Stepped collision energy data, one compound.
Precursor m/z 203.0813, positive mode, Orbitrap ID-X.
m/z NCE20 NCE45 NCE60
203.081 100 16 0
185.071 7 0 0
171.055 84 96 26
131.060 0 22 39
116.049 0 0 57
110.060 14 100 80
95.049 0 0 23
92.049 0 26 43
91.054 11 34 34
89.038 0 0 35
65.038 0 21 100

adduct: [M+H-H2O]+
fragments: 171.055 C10H7N2O+; 131.060 C8H7N2+; 116.049 C8H6N+; 110.060 C6H8NO+; 92.049 C6H6N+
formula: C11H12N2O3
smiles: O=C(O)C1CC(=O)N(Cc2ccccn2)C1
